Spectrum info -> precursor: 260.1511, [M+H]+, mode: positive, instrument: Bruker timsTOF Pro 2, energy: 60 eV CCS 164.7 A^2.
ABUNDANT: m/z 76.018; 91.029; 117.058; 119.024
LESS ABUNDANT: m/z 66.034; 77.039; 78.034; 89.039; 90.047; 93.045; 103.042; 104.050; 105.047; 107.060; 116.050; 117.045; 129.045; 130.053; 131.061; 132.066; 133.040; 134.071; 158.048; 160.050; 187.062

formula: C13H17N5O
smiles: CC(C)CNC(=O)Nc1ccc(-n2cccn2)nc1
